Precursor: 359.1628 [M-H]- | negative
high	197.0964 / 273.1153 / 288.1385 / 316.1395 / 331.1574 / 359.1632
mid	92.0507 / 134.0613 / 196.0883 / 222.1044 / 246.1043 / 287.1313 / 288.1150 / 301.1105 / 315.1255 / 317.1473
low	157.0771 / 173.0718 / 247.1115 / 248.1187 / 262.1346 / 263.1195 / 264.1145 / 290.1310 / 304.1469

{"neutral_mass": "360.1699", "formula": "C20H20N6O", "precursor_ion": "C20H19N6O-", "fragments": "287.1313 C18H15N4-; 273.1153 C17H13N4-; 196.0883 C12H10N3-; 134.0613 C8H8NO-; 92.0507 C6H6N-", "smiles": "c12nc(C)cc(Nc3ccc(NC(C)=O)cc3)n1nc1nc(C)cc(C)c12", "instrument": "Bruker timsTOF Pro 2", "collision_energy": "40 eV", "ccs": "198.5"}
